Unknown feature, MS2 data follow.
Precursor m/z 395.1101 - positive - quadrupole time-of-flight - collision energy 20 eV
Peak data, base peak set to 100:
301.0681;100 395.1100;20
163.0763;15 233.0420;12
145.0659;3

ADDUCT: [M+H]+
FORMULA: C18H22N2O4S2
SMILES: c1(OCCCC(=O)N2CCN(S(=O)(=O)c3cccs3)CC2)ccccc1
